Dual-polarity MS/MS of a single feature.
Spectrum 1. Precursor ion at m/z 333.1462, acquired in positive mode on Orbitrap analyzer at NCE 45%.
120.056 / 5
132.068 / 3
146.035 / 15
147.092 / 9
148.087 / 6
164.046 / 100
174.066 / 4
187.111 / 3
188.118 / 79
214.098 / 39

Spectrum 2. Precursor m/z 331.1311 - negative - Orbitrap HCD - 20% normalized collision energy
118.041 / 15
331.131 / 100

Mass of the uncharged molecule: 332.1389 from 333.1462 as [M+H]+, 332.1384 from 331.1311 as [M-H]-.
Which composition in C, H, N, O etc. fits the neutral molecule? C18H16N6O
Assign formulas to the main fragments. from the [M+H]+ precursor, 214.098 C12H12N3O+, 188.118 C11H14N3+, 146.035 C7H4N3O+, 120.056 C6H6N3+
Structure, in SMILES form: Cc1cc(C)n(-c2ccc(NC(=O)c3[nH]nc4ncccc34)cc2)n1
